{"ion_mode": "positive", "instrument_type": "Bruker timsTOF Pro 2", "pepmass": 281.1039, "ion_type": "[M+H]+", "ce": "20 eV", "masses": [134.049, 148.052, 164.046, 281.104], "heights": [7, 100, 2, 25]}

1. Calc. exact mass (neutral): 280.0960
2. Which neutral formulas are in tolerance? C15H12N4O2 (+2.1 ppm), C14H17ClN2O2 (-4.4 ppm), C8H9FN10O (+7.6 ppm); 29 CHNOPSFCl formulas within 10 ppm
3. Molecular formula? C15H12N4O2
4. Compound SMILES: c1cc(C)ccc1-c1nonc1NC(=O)c1cccnc1
